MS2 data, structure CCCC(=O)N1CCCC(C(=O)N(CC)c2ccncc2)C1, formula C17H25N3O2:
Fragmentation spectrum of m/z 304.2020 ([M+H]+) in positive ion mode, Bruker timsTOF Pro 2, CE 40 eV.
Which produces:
strong (>30%): 84.0812 [C5H10N+] 112.0764 [C6H10NO+] 123.0924 [C7H11N2+] 139.1237 [C8H15N2+]
medium (5-30%): 95.0618 [C5H7N2+] 96.0812 [C6H10N+] 140.1194 181.1341 [C10H17N2O+]
weak (<5%): 94.0658 [C6H8N+] 108.0684 [C6H8N2+] 111.0927 154.1234 [C9H16NO+]
CCS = 173.6
